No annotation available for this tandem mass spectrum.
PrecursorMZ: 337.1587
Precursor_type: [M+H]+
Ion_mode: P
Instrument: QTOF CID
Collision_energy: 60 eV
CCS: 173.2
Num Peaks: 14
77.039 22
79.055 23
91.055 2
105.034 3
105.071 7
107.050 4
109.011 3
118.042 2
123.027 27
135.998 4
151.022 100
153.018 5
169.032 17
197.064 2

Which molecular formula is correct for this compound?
C17H24N2O3S
Deduced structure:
c1cccc(CCNC(=O)C2CC(N)C3CC23)c1S(=O)(=O)CC
Compound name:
rac-(1R,2R,4S,5S)-4-amino-N-{2-[2-(ethanesulfonyl)phenyl]ethyl}bicyclo[3.1.0]hexane-2-carboxamide
